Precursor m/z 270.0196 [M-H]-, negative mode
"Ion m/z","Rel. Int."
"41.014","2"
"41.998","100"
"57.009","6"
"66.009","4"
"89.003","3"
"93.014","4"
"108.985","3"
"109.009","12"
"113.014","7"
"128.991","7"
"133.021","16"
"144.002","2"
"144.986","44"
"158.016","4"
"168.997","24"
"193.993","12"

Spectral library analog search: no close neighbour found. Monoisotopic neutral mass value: 271.0272. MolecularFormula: C9H7ClFN5O2. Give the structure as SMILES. Nc1nonc1C(=Nc1ccc(F)c(Cl)c1)NO. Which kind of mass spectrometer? Orbitrap ID-X. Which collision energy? NCE 60%.
